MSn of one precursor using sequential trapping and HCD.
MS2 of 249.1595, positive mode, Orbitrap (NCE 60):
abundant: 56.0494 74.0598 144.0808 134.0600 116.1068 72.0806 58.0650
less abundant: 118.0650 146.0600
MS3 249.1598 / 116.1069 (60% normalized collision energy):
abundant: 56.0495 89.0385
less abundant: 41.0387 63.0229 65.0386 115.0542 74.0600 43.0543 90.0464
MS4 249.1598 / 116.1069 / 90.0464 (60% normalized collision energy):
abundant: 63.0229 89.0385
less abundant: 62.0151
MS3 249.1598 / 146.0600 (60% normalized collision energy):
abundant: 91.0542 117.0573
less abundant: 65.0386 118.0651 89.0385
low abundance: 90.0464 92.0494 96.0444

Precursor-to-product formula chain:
C14H21N2O2+, minus C8H7NO gives C6H14NO+
C14H21N2O2+, minus C5H13NO gives C9H8NO+
Adduct	[M+H]+
Formula	C14H20N2O2
Class	Indoles
Smiles	CC(C)NCC(O)COc1cccc2[nH]ccc12
Name	pindolol
